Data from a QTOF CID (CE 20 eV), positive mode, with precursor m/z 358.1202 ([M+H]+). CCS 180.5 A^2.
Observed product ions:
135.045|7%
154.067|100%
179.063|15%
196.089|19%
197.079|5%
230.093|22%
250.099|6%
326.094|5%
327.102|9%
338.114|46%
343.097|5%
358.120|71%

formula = C18H16FN3O4
smiles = COc1ccc(F)c(NCc2noc(C3COc4ccccc4O3)n2)c1
